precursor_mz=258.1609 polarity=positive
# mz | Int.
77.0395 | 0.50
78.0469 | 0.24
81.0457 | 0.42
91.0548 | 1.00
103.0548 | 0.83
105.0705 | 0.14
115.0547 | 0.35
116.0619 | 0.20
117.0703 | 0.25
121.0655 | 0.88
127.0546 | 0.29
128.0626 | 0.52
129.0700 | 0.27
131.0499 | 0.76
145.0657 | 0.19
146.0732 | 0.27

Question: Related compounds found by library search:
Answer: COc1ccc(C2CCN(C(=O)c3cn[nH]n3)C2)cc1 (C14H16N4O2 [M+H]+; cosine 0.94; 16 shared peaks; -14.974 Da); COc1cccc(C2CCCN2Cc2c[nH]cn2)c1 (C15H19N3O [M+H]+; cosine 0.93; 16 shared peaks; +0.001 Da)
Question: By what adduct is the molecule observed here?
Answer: [M+H]+
Question: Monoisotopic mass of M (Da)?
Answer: 257.1528
Question: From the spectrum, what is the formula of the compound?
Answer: C15H19N3O
Question: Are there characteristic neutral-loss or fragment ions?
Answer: 91.0548 = benzyl/tropylium; 77.0395 = phenyl
Question: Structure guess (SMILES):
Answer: COc1ccc(C2CCCN2Cc2cc[nH]n2)cc1
Question: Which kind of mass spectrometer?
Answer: Bruker timsTOF Pro 2
Question: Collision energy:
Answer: 60 eV
Question: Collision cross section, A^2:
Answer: 160.0
